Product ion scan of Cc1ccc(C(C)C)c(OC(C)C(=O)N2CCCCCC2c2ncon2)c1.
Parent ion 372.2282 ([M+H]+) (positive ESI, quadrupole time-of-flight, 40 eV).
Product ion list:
96.0809 28 C6H10N+
98.0967 100 C6H12N+
105.0701 49 C8H9+
121.0652 33 C8H9O+
135.0807 21 C9H11O+
149.0967 51 C10H13O+
151.0871 11 C8H11N2O+
166.0982 33 C8H12N3O+
168.1139 17 C8H14N3O+
177.1033 11
177.1281 75 C12H17O+
CCS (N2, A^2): 189.1
